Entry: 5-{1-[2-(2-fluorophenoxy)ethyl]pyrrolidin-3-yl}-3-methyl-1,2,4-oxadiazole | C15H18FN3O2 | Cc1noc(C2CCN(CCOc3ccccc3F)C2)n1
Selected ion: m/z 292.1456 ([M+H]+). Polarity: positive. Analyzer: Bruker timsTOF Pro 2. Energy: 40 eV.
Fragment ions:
tall: [96.0814 [C6H10N+]]
medium: [68.0502 [C4H6N+]; 82.0657 [C5H8N+]; 83.0249; 83.0610 [C4H7N2+]; 91.0549; 94.0658; 95.0343; 97.0889 [C6H11N+]; 111.0574; 124.0770; 125.0751; 139.0568 [C8H8FO+]; 168.0829 [C9H11FNO+]; 180.1143; 208.1142 [C12H15FNO+]]
